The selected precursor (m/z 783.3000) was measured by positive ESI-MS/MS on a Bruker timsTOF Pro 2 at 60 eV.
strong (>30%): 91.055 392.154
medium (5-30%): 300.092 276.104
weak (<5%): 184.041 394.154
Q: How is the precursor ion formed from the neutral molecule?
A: [2M+H]+
Q: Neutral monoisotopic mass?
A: 391.1467
Q: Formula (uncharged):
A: C21H21N5OS
Q: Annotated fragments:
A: 392.154 C21H22N5OS+, 300.092 C14H14N5OS+, 91.055 C7H7+
Q: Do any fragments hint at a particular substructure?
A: 91.055 = benzyl/tropylium
Q: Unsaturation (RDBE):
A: 14
Q: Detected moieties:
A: nitrile, thioether, benzene ring, morpholine
Q: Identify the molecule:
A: 3-({[4-benzyl-5-(morpholin-4-yl)-4H-1,2,4-triazol-3-yl]sulfanyl}methyl)benzonitrile
Q: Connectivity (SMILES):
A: N#Cc1cccc(CSc2nnc(N3CCOCC3)n2Cc2ccccc2)c1
